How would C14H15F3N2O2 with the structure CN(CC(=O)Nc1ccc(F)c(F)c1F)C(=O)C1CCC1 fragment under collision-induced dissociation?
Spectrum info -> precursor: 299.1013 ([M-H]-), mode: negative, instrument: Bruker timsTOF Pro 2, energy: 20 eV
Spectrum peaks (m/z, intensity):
pk 154.0109 0.10; pk 197.0525 0.05; pk 217.0592 0.08; pk 251.0639 0.30; pk 264.0713 0.15; pk 279.0953 1.00; pk 299.1011 0.32
